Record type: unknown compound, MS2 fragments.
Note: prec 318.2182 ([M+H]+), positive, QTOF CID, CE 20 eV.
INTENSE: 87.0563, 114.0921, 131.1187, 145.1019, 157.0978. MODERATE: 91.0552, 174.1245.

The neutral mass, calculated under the [M+H]+ assumption, is 318.2182 - 1.0073 = 317.2109 Da.
A 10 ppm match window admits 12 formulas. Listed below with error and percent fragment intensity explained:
C15H28FN3O3 -1.7 ppm, 76%
C18H27N3O2 +1.9 ppm, 100%
C15H31N3O2S -8.7 ppm, 76%
Formula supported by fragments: C18H27N3O2, +1.9 ppm, RDBE 7.
Reading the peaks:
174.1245 C7H16N3O2+, loss of C11H12
157.0978 C7H13N2O2+, loss of C11H15N
145.1019 C11H13+, loss of C7H15N3O2
131.1187 C6H15N2O+, loss of C12H13NO
114.0921 C6H12NO+, loss of C12H16N2O
91.0552 C7H7+, loss of C11H21N3O2; benzyl/tropylium
87.0563 C3H7N2O+, loss of C15H21NO
Parts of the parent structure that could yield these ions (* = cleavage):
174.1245 *NC(=O)NCCNC(=O)C(C)C
157.0978 *C(=O)NCCNC(=O)C(C)C
145.1019 *C(c1ccccc1)C1CCC1
131.1187 *NCCNC(=O)C(C)C
Record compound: N-[2-({[cyclobutyl(phenyl)methyl]carbamoyl}amino)ethyl]-2-methylpropanamide [C18H27N3O2] CC(C)C(=O)NCCNC(=O)NC(c1ccccc1)C1CCC1
